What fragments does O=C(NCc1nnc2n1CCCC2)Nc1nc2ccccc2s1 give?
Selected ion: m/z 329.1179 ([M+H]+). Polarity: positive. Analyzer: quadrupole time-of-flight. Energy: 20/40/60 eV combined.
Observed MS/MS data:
82.0659:3%
124.0874:9%
136.0874:43%
151.0330:5%
153.1139:18%
177.0123:3%
179.0935:100%
Collision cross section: 181.7
